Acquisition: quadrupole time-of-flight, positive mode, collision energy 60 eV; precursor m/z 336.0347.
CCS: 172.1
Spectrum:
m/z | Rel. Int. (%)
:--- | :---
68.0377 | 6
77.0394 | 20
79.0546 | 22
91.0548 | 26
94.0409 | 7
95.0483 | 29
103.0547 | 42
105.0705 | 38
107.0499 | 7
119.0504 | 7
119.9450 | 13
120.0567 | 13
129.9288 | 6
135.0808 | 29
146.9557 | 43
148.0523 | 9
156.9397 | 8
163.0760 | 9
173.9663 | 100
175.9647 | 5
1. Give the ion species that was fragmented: [M+H]+
2. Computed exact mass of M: 335.0269
3. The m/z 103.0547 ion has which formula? C8H7+
4. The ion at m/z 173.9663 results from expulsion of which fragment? C10H10O2
5. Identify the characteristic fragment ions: 91.0548 = benzyl/tropylium; 77.0394 = phenyl
6. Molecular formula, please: C14H14BrN3O2
7. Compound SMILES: COc1ccc2c(c1)OCCC2Nc1ncncc1Br
